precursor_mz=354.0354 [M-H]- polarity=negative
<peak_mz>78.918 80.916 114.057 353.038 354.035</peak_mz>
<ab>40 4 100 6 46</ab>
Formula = C15H18BrNO4
Fragments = 114.057 C5H8NO2-; 78.918 Br-
Diagnostic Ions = 78.918 = bromide
Smiles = COc1ccc(CCC(=O)N(CC(=O)O)C2CC2)cc1Br
Name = 2-[3-(3-bromo-4-methoxyphenyl)-N-cyclopropylpropanamido]acetic acid
Instrument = Bruker timsTOF Pro 2
Collision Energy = stepped 20/40/60 eV
Ccs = 185.0
